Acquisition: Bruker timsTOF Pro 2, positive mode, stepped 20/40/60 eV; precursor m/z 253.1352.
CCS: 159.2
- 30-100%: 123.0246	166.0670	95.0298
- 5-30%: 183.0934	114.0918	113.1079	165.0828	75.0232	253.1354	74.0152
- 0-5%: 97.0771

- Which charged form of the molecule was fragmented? [M+H]+
- Give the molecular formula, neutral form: C13H17FN2O2
- Ring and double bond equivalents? 6
- Structure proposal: CC(C)C(=O)NCCNC(=O)c1ccc(F)cc1
